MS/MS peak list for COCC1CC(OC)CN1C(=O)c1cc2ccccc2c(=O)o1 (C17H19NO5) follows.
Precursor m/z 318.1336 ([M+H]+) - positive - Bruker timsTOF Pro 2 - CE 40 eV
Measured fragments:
145.0289 1.00 C9H5O2+;
89.0385 0.34;
117.0339 0.26 C8H5O+;
286.1079 0.12 C16H16NO4+;
97.0650 0.04 C6H9O+;
198.0921 0.04 C13H12NO+;
254.0817 0.03 C15H12NO3+;
186.0554 0.03 C11H8NO2+;
214.0507 0.03 C12H8NO3+;
131.0495 0.03 C9H7O+;
185.0470 0.02 C11H7NO2+
Collision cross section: 172.8
